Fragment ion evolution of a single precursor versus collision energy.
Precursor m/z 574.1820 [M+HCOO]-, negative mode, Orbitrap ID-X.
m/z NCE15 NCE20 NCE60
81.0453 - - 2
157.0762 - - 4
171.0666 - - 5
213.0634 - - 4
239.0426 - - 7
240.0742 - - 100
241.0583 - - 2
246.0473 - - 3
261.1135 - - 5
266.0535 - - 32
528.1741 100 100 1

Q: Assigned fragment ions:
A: 528.1741 C28H21F3N7O-
Q: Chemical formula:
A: C28H22F3N7O
Q: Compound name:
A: Nilotinib
Q: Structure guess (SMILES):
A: Cc1cn(-c2cc(NC(=O)c3ccc(C)c(Nc4nccc(-c5cccnc5)n4)c3)cc(C(F)(F)F)c2)cn1
